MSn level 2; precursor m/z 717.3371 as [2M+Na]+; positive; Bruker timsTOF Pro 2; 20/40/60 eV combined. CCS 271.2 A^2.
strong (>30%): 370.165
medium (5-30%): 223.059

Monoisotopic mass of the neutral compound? 347.1746. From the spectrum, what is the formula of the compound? C20H21N5O. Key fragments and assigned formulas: 223.059 C10H8N4NaO+. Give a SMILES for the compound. O=C(Nc1ccnn1Cc1ccccn1)N1CCC(c2ccccc2)C1.
